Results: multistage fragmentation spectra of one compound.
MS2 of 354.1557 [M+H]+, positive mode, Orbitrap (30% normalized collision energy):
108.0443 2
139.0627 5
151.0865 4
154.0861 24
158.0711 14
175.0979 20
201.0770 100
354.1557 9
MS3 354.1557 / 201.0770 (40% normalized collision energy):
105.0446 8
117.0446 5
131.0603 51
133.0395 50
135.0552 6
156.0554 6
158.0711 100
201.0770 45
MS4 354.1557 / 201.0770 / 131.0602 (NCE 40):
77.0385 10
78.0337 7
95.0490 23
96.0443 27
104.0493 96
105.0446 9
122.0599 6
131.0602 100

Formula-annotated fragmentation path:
C18H20N5O3+, minus C8H11NO2 gives C10H9N4O+, minus C2H2N2O gives C8H7N2+
Assigned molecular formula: C18H19N5O3
SMILES: COc1ccc(OC)c(NC(=O)NCc2cccnc2-n2ccnc2)c1
